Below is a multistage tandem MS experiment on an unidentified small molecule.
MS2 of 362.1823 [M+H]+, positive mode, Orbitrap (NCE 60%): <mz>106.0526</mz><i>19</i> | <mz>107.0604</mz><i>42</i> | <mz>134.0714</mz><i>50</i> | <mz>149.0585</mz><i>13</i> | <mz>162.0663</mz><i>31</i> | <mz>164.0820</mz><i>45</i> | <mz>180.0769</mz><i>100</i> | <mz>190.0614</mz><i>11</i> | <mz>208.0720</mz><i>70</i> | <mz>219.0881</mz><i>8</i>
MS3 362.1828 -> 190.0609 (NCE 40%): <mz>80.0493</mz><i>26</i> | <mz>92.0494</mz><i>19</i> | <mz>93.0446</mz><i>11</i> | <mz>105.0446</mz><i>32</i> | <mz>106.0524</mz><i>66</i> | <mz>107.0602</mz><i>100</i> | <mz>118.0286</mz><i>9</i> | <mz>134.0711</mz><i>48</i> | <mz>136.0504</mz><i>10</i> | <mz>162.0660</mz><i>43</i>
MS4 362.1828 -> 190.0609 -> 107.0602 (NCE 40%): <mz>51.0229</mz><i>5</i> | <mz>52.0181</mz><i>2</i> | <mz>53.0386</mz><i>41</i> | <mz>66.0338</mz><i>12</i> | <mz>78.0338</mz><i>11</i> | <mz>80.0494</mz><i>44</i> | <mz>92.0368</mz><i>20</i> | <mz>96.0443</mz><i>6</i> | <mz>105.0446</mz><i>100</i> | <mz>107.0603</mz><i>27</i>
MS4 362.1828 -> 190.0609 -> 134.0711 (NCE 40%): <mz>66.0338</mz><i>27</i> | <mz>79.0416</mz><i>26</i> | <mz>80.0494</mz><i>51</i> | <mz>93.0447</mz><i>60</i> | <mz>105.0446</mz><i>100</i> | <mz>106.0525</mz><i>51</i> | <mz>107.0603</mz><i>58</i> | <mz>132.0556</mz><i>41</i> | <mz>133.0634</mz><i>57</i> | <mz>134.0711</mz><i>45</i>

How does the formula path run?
C17H24N5O4+ -(C8H16N2O2)-> C9H8N3O2+ -(C3HNO2)-> C6H7N2+
C17H24N5O4+ -(C8H16N2O2)-> C9H8N3O2+ -(C2O2)-> C7H8N3+
Chemical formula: C17H23N5O4. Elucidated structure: CCOC(=O)NC1CCN(C(=O)c2cc(C)nc3c2c(=O)[nH]n3C)CC1.
